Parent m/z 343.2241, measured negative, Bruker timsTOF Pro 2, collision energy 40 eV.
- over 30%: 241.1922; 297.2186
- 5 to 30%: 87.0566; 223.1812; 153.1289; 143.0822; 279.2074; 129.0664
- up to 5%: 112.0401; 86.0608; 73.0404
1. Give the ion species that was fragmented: [M+HCOO]-
2. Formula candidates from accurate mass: C16H30N2O3 (+0.9 ppm), C14H27FN6 (-7.5 ppm), C14H29F3N2O (+9.0 ppm), C12H26N8O (+9.9 ppm); 6 CHNOPSFCl formulas within 10 ppm
3. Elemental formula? C16H30N2O3
4. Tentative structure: CCC(=O)NCC(=O)NCC1(O)CCC(C(C)(C)C)CC1
